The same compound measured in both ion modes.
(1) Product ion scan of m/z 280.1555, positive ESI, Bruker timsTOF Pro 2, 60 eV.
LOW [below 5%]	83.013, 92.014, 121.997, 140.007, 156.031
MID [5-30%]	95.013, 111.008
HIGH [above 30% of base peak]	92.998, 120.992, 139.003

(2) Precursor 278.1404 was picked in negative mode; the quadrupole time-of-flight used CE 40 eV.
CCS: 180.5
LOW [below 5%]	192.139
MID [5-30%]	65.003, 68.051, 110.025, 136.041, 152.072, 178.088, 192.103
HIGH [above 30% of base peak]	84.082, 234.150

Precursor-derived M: 279.1482 from 280.1555 as [M+H]+; 279.1477 from 278.1404 as [M-H]-.
Question: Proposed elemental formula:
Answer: C15H21NO4
Question: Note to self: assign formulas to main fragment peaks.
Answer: from the [M-H]- precursor, 234.150 C14H20NO2-, 192.103 C11H14NO2-, 136.041 C7H6NO2-, 84.082 C5H10N-, 65.003 C4HO-
Question: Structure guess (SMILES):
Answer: CC(C)N(C(=O)c1cc(C(=O)O)co1)C1CC(C)(C)C1
